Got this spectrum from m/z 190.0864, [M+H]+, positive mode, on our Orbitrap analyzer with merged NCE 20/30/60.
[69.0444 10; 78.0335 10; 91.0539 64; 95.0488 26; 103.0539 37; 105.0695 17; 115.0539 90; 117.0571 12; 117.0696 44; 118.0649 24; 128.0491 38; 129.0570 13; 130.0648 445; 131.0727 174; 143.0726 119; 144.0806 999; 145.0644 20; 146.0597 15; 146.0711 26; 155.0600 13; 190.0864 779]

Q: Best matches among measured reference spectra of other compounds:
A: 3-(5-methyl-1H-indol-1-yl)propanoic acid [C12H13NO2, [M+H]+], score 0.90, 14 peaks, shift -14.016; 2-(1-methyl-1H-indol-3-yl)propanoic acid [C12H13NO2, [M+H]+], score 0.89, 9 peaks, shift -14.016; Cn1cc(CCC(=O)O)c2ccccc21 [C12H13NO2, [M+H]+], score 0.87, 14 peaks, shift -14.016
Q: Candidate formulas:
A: C11H11NO2 (+0.8 ppm)
Q: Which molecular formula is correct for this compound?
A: C11H11NO2
Q: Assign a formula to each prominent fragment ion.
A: 144.0806 C10H10N+; 143.0726 C10H9N+; 131.0727 C9H9N+; 130.0648 C9H8N+; 115.0539 C9H7+
Q: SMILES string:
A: Cc1cc2ccccc2n1CC(=O)O
